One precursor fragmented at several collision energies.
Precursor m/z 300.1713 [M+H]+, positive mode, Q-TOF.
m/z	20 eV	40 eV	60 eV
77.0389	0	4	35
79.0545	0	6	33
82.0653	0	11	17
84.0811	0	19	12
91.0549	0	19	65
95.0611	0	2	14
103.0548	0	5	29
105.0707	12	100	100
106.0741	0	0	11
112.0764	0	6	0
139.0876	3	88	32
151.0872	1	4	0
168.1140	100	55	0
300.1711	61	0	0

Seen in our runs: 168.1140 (C8H14N3O+) tops the low-energy scan, 105.0707 (C8H9+) tops the high-energy scan.
Q: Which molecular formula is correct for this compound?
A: C17H21N3O2
Q: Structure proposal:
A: C1(c2nc(C)no2)CCCN(C(=O)CCc2ccccc2)C1
